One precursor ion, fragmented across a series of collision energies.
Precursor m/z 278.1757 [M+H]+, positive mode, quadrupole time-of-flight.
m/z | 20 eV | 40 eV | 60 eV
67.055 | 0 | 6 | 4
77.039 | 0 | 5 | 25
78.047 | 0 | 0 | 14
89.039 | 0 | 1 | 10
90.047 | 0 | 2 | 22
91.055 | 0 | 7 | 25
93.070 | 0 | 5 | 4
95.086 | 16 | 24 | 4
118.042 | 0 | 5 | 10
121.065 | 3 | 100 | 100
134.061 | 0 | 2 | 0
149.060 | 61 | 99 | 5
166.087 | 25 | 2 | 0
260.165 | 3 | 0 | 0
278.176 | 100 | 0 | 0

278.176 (C16H24NO3+) dominates at low energy and 121.065 (C8H9O+) at high energy.
- Assign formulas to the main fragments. 166.087 C9H12NO2+, 149.060 C9H9O2+, 121.065 C8H9O+, 95.086 C7H11+, 91.055 C7H7+, 90.047 C7H6+, 89.039 C7H5+, 78.047 C6H6+
- Which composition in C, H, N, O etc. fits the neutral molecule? C16H23NO3
- SMILES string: COC(=O)c1ccc(CNC2CCCC2(C)CO)cc1
